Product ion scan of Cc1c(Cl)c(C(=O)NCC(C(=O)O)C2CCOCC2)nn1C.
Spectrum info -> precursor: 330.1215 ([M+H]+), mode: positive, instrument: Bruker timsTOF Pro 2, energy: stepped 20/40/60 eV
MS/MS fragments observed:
77.0389 3 C6H5+
91.0546 2 C7H7+
93.0704 3 C7H9+
95.0497 45 C6H7O+
95.0861 4 C7H11+
97.0650 3 C6H9O+
139.0759 39 C8H11O2+
157.0172 100 C6H6ClN2O+
174.0435 9 C6H9ClN3O+
186.0438 16 C7H9ClN3O+
312.1122 38 C14H19ClN3O3+
330.1228 10 C14H21ClN3O4+
Collision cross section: 174.6
